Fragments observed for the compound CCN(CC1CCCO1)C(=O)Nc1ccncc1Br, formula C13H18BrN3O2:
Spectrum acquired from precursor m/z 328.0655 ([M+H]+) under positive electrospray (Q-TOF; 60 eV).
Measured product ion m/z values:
83.0505 / 79.6, 84.0816 / 29.0, 92.0380 / 38.4, 99.0684 / 60.5, 100.0760 / 44.7, 120.0325 / 62.4, 128.1079 / 64.7, 198.9508 / 100.0
Ion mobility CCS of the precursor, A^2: 164.8
